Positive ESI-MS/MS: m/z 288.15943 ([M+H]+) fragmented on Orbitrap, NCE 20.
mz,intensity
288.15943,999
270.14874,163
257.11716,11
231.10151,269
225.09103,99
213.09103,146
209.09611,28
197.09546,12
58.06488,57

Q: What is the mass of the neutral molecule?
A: 287.1521
Q: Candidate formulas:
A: C17H21NO3 (0.0 ppm), C7H19F2N7O3 (+1.4 ppm), C12H22ClN5O (+3.0 ppm), C12H24F3NOS (-3.2 ppm), C14H22FNO4 (-3.9 ppm); 11 CHNOPSFCl formulas within 5 ppm
Q: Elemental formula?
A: C17H21NO3
Q: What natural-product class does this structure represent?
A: Alkaloids > Tyrosine alkaloids > Amarylidaceae alkaloids
Q: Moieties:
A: alcohol, methoxy, tertiary amine, benzene ring
Q: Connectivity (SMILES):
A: C1=CC(O)CC2Oc3c(OC)ccc4c3C12CCN(C)C4
Q: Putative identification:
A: galanthamine
Q: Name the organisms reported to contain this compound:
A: Narcissus confusus, Lycoris sanguinea, Lycoris radiata, Leucojum aestivum, among others
